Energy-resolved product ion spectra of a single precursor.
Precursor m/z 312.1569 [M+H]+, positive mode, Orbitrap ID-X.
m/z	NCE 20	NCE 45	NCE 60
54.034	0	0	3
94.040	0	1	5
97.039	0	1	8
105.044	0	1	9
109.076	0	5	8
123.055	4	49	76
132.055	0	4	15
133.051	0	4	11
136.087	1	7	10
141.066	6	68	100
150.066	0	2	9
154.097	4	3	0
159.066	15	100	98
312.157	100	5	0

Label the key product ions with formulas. 159.066 C8H7N4+; 133.051 C6H5N4+; 132.055 C7H6N3+; 123.055 C6H7N2O+. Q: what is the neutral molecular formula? C15H17N7O. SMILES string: C1C(N(C)C(=O)c2cc(C)n(C)n2)CN1c1nccnc1C#N.
